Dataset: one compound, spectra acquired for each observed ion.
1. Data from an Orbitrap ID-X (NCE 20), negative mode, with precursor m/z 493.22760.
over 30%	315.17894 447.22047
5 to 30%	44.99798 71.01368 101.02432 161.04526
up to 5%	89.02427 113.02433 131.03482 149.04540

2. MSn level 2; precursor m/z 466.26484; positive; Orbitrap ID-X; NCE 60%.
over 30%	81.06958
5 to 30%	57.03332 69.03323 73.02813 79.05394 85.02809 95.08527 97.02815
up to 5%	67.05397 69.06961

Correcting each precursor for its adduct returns 448.2294 from 493.22760 as [M+HCOO]-, 448.2310 from 466.26484 as [M+NH4]+.
Molecular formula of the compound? C21H36O10
Key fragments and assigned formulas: from the [M+NH4]+ precursor, 97.02815 C5H5O2+, 95.08527 C7H11+, 85.02809 C4H5O2+, 81.06958 C6H9+, 73.02813 C3H5O2+
Best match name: (R)-Linalyl beta-vicianoside
Q: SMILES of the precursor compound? C=CC(C)(CCC=C(C)C)OC1OC(COC2OCC(O)C(O)C2O)C(O)C(O)C1O
